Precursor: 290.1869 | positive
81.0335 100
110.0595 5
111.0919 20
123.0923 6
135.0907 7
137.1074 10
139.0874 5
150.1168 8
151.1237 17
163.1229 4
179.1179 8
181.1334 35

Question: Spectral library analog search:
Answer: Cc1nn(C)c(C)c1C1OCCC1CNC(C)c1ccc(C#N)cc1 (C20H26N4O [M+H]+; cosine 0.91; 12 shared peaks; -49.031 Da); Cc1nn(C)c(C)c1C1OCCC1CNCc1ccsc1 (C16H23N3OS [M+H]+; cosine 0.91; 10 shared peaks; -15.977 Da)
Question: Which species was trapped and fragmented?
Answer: [M+H]+
Question: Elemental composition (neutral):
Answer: C16H23N3O2
Question: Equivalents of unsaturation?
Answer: 7
Question: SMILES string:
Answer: Cc1nn(C)c(C)c1C1OCCC1CNCc1ccco1
Question: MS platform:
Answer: Bruker timsTOF Pro 2
Question: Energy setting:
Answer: 40 eV
Question: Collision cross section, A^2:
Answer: 164.0
